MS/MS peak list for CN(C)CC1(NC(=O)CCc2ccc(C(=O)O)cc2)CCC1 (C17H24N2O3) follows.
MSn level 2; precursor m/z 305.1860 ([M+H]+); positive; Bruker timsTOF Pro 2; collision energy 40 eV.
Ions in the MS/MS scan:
79.0550, 0.02 C6H7+ / 84.0815, 1.00 C5H10N+ / 103.0548, 0.05 C8H7+ / 105.0706, 0.17 C8H9+ / 107.0499, 0.04 C7H7O+ / 112.1126, 0.15 C7H14N+ / 131.0498, 0.19 C9H7O+ / 135.0449, 0.19 C8H7O2+ / 149.0604, 0.23 C9H9O2+ / 260.1289, 0.06 C15H18NO3+
